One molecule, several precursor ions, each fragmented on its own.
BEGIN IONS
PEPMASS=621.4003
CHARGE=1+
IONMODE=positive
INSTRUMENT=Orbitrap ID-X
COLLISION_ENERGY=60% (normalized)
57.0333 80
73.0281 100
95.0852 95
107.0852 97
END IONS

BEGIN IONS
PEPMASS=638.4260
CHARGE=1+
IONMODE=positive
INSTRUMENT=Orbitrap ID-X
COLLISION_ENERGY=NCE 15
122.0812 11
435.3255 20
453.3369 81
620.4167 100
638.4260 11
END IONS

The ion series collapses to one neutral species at 620.3930 from 621.4003 as [M+H]+; 620.3922 from 638.4260 as [M+NH4]+.
Formula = C35H56O9
Fragments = from the [M+H]+ precursor, 107.0852 C8H11+, 95.0852 C7H11+, 73.0281 C3H5O2+, 57.0333 C3H5O+
Class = Lipids and lipid-like molecules > Steroids and steroid derivatives > Steroidal glycosides
Name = Cimigenol 3-O-beta-D-xylopyranoside
Smiles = CC1CC2OC3(OC2C(C)(C)O)C1C1(C)CCC24CC25CCC(OC2OCC(O)C(O)C2O)C(C)(C)C5CCC4C1(C)C3O
